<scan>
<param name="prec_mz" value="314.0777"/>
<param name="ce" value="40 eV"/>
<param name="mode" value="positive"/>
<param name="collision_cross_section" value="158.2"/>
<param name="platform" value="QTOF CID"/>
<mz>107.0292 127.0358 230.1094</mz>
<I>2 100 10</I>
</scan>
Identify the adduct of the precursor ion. [M+H]+
Formulas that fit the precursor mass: C8H17ClN5O4P (-0.8 ppm), C11H7F4N7 (+1.7 ppm), C13H13F2N3O2S (+2.5 ppm), C12H18ClF2NO2S (-3.4 ppm), C9H20N3O3PS2 (+6.6 ppm); 58 CHNOPSFCl formulas within 10 ppm
From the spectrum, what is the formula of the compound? C13H13F2N3O2S
Label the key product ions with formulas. 127.0358 C7H5F2+
What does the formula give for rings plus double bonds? 8
Structure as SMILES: Cc1cc(C)nc(NS(=O)(=O)Cc2ccc(F)cc2F)n1
